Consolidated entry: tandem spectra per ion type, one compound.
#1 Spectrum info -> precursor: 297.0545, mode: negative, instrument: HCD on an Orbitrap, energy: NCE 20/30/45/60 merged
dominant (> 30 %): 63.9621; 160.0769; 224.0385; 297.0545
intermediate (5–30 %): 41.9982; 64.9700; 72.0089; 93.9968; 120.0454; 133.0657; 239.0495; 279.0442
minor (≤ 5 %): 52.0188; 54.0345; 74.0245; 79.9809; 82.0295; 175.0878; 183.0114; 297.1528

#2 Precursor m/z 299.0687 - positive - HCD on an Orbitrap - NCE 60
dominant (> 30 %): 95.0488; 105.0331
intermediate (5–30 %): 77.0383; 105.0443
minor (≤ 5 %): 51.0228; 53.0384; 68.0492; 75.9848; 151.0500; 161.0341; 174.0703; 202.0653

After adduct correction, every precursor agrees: 298.0618 from 297.0545 as [M-H]-, 298.0614 from 299.0687 as [M+H]+.
formula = C12H14N2O5S
fragments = from the [M+H]+ precursor, 105.0331 C7H5O+; 77.0383 C6H5+
smiles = N(CC(=O)O)S(=O)(=O)C1CN(C(=O)c2ccccc2)C1
